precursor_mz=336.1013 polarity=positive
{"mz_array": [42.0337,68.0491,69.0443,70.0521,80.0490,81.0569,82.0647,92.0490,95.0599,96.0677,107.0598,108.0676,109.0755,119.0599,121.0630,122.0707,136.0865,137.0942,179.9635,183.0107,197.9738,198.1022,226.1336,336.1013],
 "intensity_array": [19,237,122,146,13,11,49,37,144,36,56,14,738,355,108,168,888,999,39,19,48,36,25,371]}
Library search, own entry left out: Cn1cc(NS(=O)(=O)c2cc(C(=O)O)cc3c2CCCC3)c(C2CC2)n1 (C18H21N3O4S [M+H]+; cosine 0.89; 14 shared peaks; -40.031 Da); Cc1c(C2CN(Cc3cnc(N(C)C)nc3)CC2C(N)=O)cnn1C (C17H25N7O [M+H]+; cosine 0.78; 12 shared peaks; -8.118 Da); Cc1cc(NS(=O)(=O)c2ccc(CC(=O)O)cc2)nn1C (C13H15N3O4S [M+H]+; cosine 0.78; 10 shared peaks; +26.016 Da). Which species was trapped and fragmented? [M+H]+. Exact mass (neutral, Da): 335.0940. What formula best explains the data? C15H17N3O4S. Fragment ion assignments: 137.0942 C7H11N3+; 136.0865 C7H10N3+; 122.0707 C6H8N3+; 119.0599 C7H7N2+; 109.0755 C6H9N2+. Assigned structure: C1(c2nn(C)cc2NS(=O)(=O)c2ccc(CC(=O)O)cc2)CC1. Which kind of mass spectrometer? Orbitrap ID-X. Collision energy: 30% (normalized).
